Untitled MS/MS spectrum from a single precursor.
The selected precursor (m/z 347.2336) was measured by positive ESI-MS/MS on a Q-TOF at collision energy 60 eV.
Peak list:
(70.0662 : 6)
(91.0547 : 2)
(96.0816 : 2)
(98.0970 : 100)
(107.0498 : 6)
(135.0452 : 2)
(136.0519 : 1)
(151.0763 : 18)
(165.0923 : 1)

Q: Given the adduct [M+H]+, what is the neutral mass? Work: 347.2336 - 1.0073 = 346.2263 Da.
Filtering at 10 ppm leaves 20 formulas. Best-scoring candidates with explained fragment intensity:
C13H30N8OS 0.0 ppm, 99%
C20H30N2O3 +2.0 ppm, 100%
C14H31N6O2P +4.9 ppm, 97%
C15H28F2N6O -8.5 ppm, 99%
C16H26N8O +9.7 ppm, 100%
Product-ion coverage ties C20H30N2O3 with C16H26N8O; formula assigned as C20H30N2O3 (+2.0 ppm, RDBE 7).
Major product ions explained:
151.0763 C9H11O2+, loss of C11H20N2O
107.0498 C7H7O+, loss of C13H24N2O2; hydroxybenzyl
98.0970 C6H12N+, loss of C14H19NO3
70.0662 C4H8N+, loss of C16H23NO3
Cleavage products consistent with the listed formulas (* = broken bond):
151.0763 *Cc1ccc(OC)c(OC)c1
The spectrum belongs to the C20H30N2O3 compound COc1ccc(CCC2CCCCN2CC(=O)N2CCC2)cc1OC.
